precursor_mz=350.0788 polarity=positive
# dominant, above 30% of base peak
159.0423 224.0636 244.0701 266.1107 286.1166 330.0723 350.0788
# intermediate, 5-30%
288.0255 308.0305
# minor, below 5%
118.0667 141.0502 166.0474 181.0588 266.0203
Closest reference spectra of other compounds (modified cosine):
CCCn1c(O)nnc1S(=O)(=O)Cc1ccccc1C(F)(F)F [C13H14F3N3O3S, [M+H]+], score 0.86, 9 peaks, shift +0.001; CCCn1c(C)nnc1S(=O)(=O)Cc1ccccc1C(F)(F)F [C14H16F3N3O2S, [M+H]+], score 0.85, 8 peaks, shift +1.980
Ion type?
[M+H]+
Possible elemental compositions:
C13H14F3N3O3S (+2.1 ppm), C11H21Cl2NO7 (+5.8 ppm), C16H17ClN3O2P (-9.1 ppm), C12H22ClF2NO2S2 (-9.5 ppm); 106 CHNOPSFCl formulas within 10 ppm
Which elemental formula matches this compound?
C13H14F3N3O3S
Can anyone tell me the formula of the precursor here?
C13H15F3N3O3S+
Can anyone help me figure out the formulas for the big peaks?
330.0723 C13H14F2N3O3S+, 288.0255 C10H8F2N3O3S+, 159.0423 C8H6F3+
Which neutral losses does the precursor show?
FH (hydrogen fluoride) to 330.0723
Which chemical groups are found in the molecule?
sulfone, benzene ring, trifluoromethyl
Resolved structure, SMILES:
CCCn1c(O)nnc1S(=O)(=O)Cc1cccc(C(F)(F)F)c1
Which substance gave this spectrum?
4-propyl-5-{[3-(trifluoromethyl)phenyl]methanesulfonyl}-4H-1,2,4-triazol-3-ol
MS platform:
Bruker timsTOF Pro 2
Which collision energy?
20 eV
CCS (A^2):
165.7
